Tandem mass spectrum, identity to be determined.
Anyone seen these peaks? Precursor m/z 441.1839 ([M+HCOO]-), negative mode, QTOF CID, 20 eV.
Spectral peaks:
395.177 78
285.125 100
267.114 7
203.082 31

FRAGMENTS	395.177 C23H24FN2O3-, 285.125 C16H17N2O3-, 203.082 C11H11N2O2-
FORMULA	C23H25FN2O3
SMILES	c1(CC2(O)CCN(C(=O)NC(C)c3cc4ccccc4o3)CC2)ccc(F)cc1
